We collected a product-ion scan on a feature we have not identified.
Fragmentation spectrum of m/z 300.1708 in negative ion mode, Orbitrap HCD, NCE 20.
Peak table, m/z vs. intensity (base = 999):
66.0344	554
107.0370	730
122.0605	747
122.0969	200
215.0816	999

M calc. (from [M-H]-): 300.1708 + 1.0073 = 301.1781 Da
Accurate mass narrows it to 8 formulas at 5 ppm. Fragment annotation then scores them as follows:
C10H20FN9O +2.0 ppm, 69%
C17H23N3O2 -3.2 ppm, 100%
C8H25FN7O2P -3.5 ppm, 54%
C9H25ClFN7O -4.1 ppm, 54%
The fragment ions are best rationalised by C17H23N3O2 (delta -3.2 ppm, RDBE 8).
The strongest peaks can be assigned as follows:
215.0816 C12H11N2O2-, loss of piperidine (C5H11N)
122.0969 C8H12N-, loss of C9H10N2O2
122.0605 C7H8NO-, loss of C10H14N2O
107.0370 C6H5NO-, loss of C11H17N2O
66.0344 C4H4N-, loss of C13H18N2O2
In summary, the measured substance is COc1ccc(NC(=O)NCC#CCN2CCCCC2)cc1, of composition C17H23N3O2.
